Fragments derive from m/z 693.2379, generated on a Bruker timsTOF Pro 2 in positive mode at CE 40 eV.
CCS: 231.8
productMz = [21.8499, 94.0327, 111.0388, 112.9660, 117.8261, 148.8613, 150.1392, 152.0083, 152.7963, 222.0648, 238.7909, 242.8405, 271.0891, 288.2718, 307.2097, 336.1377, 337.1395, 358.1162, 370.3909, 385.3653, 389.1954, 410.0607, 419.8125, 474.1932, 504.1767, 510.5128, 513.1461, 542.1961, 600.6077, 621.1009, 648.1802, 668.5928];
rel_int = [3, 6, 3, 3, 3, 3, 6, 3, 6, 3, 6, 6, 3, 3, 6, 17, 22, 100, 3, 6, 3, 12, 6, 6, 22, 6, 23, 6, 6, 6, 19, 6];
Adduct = [2M+Na]+
Formula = C17H16F3N3O
Rdbe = 10
Smiles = N(C(=O)C1CC12CCc1ccccc12)c1ccn(CC(F)(F)F)n1
